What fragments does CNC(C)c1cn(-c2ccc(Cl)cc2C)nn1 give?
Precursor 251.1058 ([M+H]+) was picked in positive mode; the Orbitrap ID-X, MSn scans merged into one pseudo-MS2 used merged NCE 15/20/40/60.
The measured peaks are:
1) 117.057 : 9
2) 128.062 : 8
3) 142.065 : 7
4) 154.065 : 7
5) 156.081 : 41
6) 157.089 : 50
7) 192.057 : 100
8) 220.064 : 6 (C11H11ClN3+)
